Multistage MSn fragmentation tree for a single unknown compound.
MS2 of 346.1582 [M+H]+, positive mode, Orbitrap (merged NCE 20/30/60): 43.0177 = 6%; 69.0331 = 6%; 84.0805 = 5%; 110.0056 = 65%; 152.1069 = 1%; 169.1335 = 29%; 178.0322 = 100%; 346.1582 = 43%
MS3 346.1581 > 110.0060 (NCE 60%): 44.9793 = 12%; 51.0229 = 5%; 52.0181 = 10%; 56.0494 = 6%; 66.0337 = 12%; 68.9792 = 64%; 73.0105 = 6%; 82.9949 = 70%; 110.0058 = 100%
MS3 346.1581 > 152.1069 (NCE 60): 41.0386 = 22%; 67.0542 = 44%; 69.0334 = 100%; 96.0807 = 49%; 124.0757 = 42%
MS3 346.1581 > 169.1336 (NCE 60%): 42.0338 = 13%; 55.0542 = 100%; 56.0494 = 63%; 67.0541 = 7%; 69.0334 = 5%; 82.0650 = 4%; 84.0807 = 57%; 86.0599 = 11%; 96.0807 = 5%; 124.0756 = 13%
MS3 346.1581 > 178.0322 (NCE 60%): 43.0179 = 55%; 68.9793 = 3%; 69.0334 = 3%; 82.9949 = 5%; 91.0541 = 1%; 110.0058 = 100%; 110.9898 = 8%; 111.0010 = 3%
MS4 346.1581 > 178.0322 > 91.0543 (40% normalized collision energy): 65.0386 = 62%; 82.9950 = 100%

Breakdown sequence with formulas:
C18H24N3O2S+ -(C9H10N2OS)-> C9H14NO+
C18H24N3O2S+ -(C9H7NOS)-> C9H17N2O+
C18H24N3O2S+ -(C9H16N2O)-> C9H8NOS+ -(C2HNOS)-> C7H7+
- Elemental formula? C18H23N3O2S
- Top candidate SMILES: Cc1oc(-c2ccsc2)nc1CN1CCC(N2CCCC2=O)CC1
